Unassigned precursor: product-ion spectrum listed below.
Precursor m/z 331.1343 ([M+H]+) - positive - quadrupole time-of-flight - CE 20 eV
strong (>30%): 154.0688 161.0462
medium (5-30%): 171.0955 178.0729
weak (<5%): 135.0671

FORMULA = C15H18N6OS
SMILES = CCC(C)(NC(=O)Nc1nnc2ccccn12)c1nc(C)cs1
